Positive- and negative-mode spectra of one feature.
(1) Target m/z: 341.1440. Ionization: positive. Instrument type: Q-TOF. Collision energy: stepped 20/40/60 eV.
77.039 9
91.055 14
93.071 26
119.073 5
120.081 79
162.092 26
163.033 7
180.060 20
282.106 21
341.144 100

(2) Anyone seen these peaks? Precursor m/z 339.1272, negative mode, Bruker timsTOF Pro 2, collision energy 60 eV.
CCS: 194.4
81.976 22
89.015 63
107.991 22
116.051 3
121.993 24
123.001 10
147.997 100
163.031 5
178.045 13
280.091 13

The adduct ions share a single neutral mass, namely 340.1367 from 341.1440 as [M+H]+, 340.1345 from 339.1272 as [M-H]-.
MolecularFormula: C18H20N4OS. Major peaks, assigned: from the [M+H]+ precursor, 282.106 C16H16N3S+; 180.060 C8H10N3S+; 162.092 C10H12NO+; 120.081 C8H10N+; 93.071 C7H9+. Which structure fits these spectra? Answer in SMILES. CCc1nc(NCc2ccc(CNC(C)=O)cc2)c2ccsc2n1. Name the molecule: N-({4-[({2-ethylthieno[2,3-d]pyrimidin-4-yl}amino)methyl]phenyl}methyl)acetamide.
